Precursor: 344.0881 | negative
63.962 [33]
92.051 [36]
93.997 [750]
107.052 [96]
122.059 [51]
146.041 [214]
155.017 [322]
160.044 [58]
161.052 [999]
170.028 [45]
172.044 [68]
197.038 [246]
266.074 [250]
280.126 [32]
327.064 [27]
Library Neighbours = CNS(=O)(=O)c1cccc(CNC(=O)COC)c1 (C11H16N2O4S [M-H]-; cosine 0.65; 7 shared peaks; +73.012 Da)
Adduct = [M-H]-
Candidate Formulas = C11H22Cl2FN5S (-0.9 ppm), C17H16FN3O2S (+1.9 ppm), C10H24N3O4PS2 (+2.3 ppm); 83 CHNOPSFCl formulas within 10 ppm
Formula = C17H16FN3O2S
Smiles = N(Cc1cccc(S(=O)(=O)NC)c1)c1ccnc2c(F)cccc12
Name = 3-{[(8-fluoroquinolin-4-yl)amino]methyl}-N-methylbenzene-1-sulfonamide
Instrument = Bruker timsTOF Pro 2
Collision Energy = 40 eV
Ccs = 185.4
